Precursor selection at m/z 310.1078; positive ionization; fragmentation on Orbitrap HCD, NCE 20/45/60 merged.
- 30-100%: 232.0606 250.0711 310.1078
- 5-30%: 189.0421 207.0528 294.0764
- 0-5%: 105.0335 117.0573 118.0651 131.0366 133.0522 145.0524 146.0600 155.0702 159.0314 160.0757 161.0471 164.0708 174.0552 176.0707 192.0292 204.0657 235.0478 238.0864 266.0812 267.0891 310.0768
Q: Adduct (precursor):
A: [M+H]+
Q: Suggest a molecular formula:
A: C18H15NO4
Q: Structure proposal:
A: c1ccccc1C(=O)c1c[nH]c2cc(OC)cc(OC)c2c1=O
Q: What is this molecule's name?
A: 3-benzoyl-5,7-dimethoxyquinolin-4-ol
